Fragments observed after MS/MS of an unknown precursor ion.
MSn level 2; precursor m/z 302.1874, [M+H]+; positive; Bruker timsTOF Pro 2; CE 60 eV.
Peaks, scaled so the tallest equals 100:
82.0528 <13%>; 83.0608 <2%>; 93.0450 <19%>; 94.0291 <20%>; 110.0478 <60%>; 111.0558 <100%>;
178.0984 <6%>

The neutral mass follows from [M+H]+ as 302.1874 - 1.0073 = 301.1801 Da.
Mass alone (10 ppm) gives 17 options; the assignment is C17H23N3O2, error +3.6 ppm, RDBE 8.
Sub-formulas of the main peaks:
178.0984 C9H12N3O+, loss of C8H12O
111.0558 C5H7N2O+, loss of C12H17NO
110.0478 C5H6N2O+, loss of C12H18NO
94.0291 C5H4NO+, loss of C12H20N2O
93.0450 C5H5N2+, loss of C12H19NO2
82.0528 C4H6N2+, loss of C13H18NO2
For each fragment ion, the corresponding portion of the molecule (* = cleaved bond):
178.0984 *Nc1ncccc1OCCCC#N
111.0558 *Nc1ncccc1O*
110.0478 *Nc1ncccc1O*
94.0291 *Oc1cccnc1*
This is N-[3-(3-cyanopropoxy)pyridin-2-yl]-2-cyclohexylacetamide (C17H23N3O2): C(=O)(CC1CCCCC1)Nc1ncccc1OCCCC#N
